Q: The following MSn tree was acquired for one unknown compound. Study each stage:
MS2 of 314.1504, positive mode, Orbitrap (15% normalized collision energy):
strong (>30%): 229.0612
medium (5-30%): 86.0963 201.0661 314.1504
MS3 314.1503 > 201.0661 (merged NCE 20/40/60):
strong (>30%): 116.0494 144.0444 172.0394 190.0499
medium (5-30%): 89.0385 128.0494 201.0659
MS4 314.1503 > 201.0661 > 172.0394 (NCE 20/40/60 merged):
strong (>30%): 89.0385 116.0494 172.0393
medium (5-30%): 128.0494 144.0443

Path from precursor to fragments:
C17H20N3O3+ -(C6H11NO)-> C11H9N2O2+ -(CH3N)-> C10H6NO2+
adduct	[M+H]+
formula	C17H19N3O3
smiles	N(CC(=O)N1CCC(C)C1)C(=O)c1c[nH]c2ccccc2c1=O
